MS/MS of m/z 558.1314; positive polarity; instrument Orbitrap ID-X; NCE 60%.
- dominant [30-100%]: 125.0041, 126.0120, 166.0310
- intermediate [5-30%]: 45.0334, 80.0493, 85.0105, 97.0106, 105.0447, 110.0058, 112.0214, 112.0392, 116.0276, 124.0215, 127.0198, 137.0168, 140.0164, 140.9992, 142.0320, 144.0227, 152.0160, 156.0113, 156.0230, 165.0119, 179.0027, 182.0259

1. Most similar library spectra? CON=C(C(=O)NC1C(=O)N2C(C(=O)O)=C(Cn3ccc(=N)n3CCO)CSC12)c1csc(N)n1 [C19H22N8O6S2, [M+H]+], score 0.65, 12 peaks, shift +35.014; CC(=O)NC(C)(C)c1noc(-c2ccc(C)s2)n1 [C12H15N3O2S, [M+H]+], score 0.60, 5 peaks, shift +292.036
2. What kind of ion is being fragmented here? [M+H]+
3. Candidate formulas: C21H27N5O9S2 (-1.6 ppm), C24H20F5N3O7 (+3.6 ppm), C28H21F2N7S2 (-4.8 ppm), C14H27ClF2N7O10P (+5.0 ppm); 321 CHNOPSFCl formulas within 5 ppm
4. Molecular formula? C21H27N5O9S2
5. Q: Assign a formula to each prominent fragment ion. 140.9992 C4H3N3OS+; 126.0120 C4H4N3S+; 125.0041 C4H3N3S+
